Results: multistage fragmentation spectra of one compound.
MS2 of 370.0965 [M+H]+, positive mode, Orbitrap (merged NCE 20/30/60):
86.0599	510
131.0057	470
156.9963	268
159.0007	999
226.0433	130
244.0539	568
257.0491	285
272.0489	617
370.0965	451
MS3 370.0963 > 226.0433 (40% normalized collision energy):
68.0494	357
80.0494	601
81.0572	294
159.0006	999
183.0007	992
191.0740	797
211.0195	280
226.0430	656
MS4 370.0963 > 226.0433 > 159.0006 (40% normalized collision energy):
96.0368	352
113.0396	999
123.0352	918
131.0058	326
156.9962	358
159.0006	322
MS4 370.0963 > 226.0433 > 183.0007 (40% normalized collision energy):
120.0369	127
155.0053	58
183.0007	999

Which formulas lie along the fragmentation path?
C16H18ClFN3O4+ -(C5H8N2O3)-> C11H10ClFNO+ -(C4H5N)-> C7H5ClFO+
C16H18ClFN3O4+ -(C5H8N2O3)-> C11H10ClFNO+ -(C2H5N)-> C9H5ClFO+
From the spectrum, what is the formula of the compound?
C16H17ClFN3O4
Any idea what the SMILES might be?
CCc1nnc(C2CC(O)CN2C(=O)COc2ccc(F)c(Cl)c2)o1
What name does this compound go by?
2-(3-chloro-4-fluorophenoxy)-1-[(2R,4R)-2-(5-ethyl-1,3,4-oxadiazol-2-yl)-4-hydroxypyrrolidin-1-yl]ethan-1-one
